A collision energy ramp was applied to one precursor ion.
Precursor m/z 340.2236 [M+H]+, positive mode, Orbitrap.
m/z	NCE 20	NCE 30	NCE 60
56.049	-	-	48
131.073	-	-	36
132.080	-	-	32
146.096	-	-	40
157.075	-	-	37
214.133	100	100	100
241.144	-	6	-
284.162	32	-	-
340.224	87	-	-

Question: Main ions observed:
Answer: 284.162 C14H18N7+; 214.133 C13H16N3+
Question: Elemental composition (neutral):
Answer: C18H25N7
Question: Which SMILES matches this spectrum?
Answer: Cc1ccc(C)c(-n2ncc(NCc3nnnn3C(C)(C)C)c2C)c1
